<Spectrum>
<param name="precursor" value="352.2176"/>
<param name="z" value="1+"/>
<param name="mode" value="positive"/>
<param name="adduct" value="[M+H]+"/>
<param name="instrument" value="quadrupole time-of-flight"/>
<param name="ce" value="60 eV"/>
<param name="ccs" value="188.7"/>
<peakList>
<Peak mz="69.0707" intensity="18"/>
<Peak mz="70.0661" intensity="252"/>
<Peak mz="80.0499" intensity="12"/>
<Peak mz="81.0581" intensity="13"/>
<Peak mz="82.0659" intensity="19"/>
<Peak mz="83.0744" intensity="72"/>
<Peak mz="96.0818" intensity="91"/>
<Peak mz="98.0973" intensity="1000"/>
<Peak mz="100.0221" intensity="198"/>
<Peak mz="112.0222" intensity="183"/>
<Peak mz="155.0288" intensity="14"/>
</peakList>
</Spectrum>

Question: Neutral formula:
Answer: C17H29N5OS
Question: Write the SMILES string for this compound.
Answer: CN1CCC(N2CCC(NC(=O)NCCc3nccs3)CC2)CC1
